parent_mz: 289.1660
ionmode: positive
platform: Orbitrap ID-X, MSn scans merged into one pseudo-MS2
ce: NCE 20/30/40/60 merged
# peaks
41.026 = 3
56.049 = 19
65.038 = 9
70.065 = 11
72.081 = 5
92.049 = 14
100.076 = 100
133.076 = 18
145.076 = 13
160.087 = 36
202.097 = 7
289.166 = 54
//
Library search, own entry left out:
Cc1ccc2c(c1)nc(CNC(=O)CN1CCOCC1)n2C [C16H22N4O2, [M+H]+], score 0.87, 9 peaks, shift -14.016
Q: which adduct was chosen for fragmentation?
[M+H]+
Candidate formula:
C15H20N4O2
What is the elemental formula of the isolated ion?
C15H21N4O2+
Annotate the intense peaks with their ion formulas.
160.087 C9H10N3+, 100.076 C5H10NO+, 56.049 C3H6N+
Identify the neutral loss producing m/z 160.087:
C6H11NO2
Fingerprint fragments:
100.076 = methylene-morpholinium
Structure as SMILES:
C(=O)(CN1CCOCC1)NCc1nc2ccccc2n1C
